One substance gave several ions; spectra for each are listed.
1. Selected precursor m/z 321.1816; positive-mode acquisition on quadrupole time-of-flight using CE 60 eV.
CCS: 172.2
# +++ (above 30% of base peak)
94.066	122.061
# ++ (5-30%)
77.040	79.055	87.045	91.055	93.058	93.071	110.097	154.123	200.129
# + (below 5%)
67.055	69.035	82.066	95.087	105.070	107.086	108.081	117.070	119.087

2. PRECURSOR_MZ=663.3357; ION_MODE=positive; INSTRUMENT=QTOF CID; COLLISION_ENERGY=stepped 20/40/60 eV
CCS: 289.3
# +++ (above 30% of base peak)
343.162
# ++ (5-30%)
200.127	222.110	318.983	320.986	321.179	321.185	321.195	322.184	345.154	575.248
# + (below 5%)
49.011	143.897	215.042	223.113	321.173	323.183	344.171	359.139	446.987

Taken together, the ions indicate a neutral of 320.1743 from 321.1816 as [M+H]+; 320.1732 from 663.3357 as [2M+Na]+.
Q: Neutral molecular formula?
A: C17H24N2O4
Q: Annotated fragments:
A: from the [M+H]+ precursor, 154.123 C9H16NO+; 122.061 C7H8NO+; 94.066 C6H8N+; 91.055 C7H7+; 77.040 C6H5+
Q: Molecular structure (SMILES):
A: Cc1cc(C)c(C(=O)N2CCC(C3CCC(C(=O)O)O3)CC2)[nH]1
